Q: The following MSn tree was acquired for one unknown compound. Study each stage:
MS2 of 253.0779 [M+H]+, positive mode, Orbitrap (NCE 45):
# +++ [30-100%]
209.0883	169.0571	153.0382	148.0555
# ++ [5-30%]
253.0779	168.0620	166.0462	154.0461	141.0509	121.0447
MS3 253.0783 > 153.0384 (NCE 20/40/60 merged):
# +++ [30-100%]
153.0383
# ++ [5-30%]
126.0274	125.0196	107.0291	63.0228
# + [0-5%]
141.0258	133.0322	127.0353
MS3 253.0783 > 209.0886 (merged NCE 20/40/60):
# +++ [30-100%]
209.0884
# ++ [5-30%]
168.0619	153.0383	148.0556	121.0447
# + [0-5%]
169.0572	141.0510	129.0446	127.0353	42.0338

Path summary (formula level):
C12H11F2N2O2+ -(CO2)-> C11H11F2N2+
Question: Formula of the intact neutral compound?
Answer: C12H10F2N2O2
Question: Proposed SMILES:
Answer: Cc1nn(-c2ccc(F)cc2F)c(C)c1C(=O)O
